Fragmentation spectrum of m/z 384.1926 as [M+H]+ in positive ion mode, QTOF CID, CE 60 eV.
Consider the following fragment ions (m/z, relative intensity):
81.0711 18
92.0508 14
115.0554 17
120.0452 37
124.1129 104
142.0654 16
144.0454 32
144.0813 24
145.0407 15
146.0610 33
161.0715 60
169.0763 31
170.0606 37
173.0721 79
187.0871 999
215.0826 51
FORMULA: C21H25N3O4
SMILES: O=C(O)C1CC2CCCCC2N1C(=O)CCCc1nc2ccccc2c(=O)[nH]1
